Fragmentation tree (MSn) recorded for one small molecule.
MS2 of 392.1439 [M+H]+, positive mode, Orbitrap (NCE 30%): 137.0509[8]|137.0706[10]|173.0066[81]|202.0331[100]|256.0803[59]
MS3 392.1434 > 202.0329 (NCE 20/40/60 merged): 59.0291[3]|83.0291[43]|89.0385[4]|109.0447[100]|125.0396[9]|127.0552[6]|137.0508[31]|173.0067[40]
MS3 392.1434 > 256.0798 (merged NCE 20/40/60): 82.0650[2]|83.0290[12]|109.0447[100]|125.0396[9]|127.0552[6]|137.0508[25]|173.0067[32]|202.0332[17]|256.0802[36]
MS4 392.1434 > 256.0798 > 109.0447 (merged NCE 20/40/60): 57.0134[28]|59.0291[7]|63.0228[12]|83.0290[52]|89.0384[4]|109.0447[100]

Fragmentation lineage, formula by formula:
C19H23FN3O3S+ -(C11H14N2O)-> C8H9FNO2S+
C19H23FN3O3S+ -(C7H8N2O)-> C12H15FNO2S+ -(C5H9NO2S)-> C7H6F+
Q: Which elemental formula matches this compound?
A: C19H22FN3O3S
Q: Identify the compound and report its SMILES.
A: Cc1cc(F)ccc1S(=O)(=O)N1CCC(COc2ccc(C3CC3)nn2)C1
